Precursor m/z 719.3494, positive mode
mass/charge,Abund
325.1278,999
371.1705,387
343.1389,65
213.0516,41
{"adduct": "[2M+Na]+", "formula": "C17H24N4O4", "instrument": "Bruker timsTOF Pro 2", "collision_energy": "60 eV", "ccs": "289.5"}
